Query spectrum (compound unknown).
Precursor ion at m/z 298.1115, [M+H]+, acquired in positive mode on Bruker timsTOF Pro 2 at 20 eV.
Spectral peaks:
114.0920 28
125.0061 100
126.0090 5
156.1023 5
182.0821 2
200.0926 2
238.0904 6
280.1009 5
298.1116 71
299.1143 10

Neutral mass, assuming [M+H]+: 298.1115 - 1.0073 = 297.1042 Da.
Tolerance 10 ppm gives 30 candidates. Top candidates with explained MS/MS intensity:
C14H19NO4S +2.5 ppm, 91%
C12H16FN5OS -5.8 ppm, 78%
C8H20N5O3PS +6.0 ppm, 86%
C9H17F2N5O2S -9.7 ppm, 87%
Note: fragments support C14H19NO4S best. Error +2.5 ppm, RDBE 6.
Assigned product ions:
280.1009 C14H18NO3S+, loss of water (H2O)
238.0904 C12H16NO2S+, loss of acetic acid (C2H4O2)
156.1023 C8H14NO2+, loss of C6H6O2S
125.0061 C6H5OS+, loss of C8H15NO3
114.0920 C6H12NO+, loss of C8H8O3S
Verdict: C(C1CCCO1)N(CCC(=O)O)C(=O)c1ccc(C)s1 (formula C14H19NO4S).
